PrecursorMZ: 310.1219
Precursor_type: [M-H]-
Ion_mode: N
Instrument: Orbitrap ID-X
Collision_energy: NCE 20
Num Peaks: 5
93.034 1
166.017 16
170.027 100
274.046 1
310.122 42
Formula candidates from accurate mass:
C9H22ClN7OS (-1.1 ppm), C12H23FNO5P (-2.0 ppm), C14H21N3O3S (-3.8 ppm), C11H23Cl2N5O (+3.9 ppm); 18 CHNOPSFCl formulas within 5 ppm
Top-ranked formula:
C14H21N3O3S
What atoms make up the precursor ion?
C14H20N3O3S-
What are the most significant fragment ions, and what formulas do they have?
170.027 C7H8NO2S-
Hydrogen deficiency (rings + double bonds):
6
Please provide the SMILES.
c1cc(C)ccc1S(=O)(=O)NC(=O)NN1CCCCCC1
Identified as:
tolazamide
